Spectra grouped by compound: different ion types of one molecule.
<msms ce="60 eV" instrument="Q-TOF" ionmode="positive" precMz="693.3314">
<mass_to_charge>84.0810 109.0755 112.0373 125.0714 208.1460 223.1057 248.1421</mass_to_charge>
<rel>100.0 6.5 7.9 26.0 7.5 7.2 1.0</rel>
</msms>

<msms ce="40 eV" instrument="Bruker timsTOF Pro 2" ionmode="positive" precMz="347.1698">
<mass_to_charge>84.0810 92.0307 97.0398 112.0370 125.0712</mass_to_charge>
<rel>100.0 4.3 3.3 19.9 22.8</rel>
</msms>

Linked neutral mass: 346.1621 from 693.3314 as [2M+H]+; 346.1625 from 347.1698 as [M+H]+
{"formula": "C15H21F3N4O2", "fragments": "from the [M+H]+ precursor, 125.0712 C6H9N2O+; 112.0370 C3H5F3N+; 97.0398 C4H5N2O+; 92.0307 C3H4F2N+; 84.0810 C5H10N+", "smiles": "O=C(CNCC(F)(F)F)N1CCCCC1c1nnc(C2CCC2)o1"}
